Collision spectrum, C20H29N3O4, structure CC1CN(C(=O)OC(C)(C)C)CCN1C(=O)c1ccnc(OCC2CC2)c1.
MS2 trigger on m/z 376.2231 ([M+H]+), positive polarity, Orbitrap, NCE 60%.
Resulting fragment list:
222.1238 / 28
205.0972 / 32
179.0816 / 15
165.0657 / 88
127.0862 / 7
122.0233 / 100
99.0911 / 12
94.0284 / 18
84.0803 / 7
55.0539 / 48
